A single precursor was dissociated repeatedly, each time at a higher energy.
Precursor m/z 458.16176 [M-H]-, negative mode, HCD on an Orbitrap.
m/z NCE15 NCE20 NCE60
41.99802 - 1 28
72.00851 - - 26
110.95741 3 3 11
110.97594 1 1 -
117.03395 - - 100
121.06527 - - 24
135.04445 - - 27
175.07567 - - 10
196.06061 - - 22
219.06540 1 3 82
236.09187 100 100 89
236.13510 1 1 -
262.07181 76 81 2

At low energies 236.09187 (C12H14NO4-) dominates the spectrum; 117.03395 (C8H5O-) does so at high energies.
- Which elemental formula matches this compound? C27H25NO6
- Annotated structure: CC1(C)Oc2ccc(CC(NC(=O)OCC3c4ccccc4-c4ccccc43)C(=O)O)cc2O1
- Name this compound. Fmoc-DOPA(acetonide)-OH
